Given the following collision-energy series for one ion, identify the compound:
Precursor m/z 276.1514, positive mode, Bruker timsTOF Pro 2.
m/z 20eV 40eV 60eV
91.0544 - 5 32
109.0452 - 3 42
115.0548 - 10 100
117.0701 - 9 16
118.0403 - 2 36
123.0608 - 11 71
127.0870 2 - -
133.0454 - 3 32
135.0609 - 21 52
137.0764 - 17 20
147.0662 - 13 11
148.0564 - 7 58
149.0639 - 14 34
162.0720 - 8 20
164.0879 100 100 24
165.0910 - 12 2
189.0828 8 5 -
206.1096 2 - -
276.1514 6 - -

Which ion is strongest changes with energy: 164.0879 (C10H11FN+) at the low end, 115.0548 (C9H7+) at the high end.
What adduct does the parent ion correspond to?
[M+H]+
Fragmentation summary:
164.0879 C10H11FN+, 162.0720 C10H9FN+, 149.0639 C9H8FN+, 148.0564 C9H7FN+, 137.0764 C9H10F+, 135.0609 C9H8F+, 133.0454 C9H6F+, 123.0608 C8H8F+
Empirical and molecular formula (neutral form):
C15H18FN3O
Resolved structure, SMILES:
c1(C(C)C)nc(CN2CCc3cc(F)ccc3C2)no1
